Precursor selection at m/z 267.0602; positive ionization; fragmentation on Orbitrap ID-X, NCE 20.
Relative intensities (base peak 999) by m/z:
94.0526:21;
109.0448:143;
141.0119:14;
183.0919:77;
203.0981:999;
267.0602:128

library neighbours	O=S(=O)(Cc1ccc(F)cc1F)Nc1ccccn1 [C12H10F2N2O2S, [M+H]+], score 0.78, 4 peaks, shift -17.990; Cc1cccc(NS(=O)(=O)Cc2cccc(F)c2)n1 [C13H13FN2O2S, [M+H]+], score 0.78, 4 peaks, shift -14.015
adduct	[M+H]+
neutral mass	266.0525
formula	C12H11FN2O2S
precursor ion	C12H12FN2O2S+
fragments	109.0448 C7H6F+
diagnostic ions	109.0448 = fluorobenzyl
groups	sulfonamide, benzene ring, pyridine, aryl fluoride
smiles	O=S(=O)(Cc1ccc(F)cc1)Nc1cccnc1
